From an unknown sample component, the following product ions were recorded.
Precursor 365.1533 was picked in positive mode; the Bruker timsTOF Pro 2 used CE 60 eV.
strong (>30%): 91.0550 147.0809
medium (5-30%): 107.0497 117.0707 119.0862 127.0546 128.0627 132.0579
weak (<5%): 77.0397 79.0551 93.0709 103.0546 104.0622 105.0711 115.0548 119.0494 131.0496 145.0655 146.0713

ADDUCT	[M+H]+
FORMULA	C18H24N2O4S
GROUPS	amide; sulfonamide; benzene ring; pyrrolidine
SMILES	NC(=O)C1C2CCCC2CN1S(=O)(=O)CCc1ccc2c(c1)CCO2
NAME	2-[2-(2,3-dihydro-1-benzofuran-5-yl)ethanesulfonyl]-octahydrocyclopenta[c]pyrrole-1-carboxamide
